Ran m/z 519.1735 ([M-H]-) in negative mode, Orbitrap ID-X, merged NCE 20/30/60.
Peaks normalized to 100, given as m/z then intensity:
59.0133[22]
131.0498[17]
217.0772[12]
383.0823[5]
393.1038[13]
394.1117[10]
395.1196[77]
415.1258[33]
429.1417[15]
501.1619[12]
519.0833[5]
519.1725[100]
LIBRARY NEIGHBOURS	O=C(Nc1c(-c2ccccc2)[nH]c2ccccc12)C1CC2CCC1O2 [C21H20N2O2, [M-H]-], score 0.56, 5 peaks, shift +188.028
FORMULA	C26H27F3N2O6
FRAGMENTS	501.1619 C26H24F3N2O5-, 131.0498 C9H7O-, 59.0133 C2H3O2-
NEUTRAL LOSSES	H2O (water) to 501.1619
RDBE	13
NAME	Tezacaftor
SMILES	CC(C)(CO)c1cc2cc(NC(=O)C3(c4ccc5c(c4)OC(F)(F)O5)CC3)c(F)cc2n1CC(O)CO
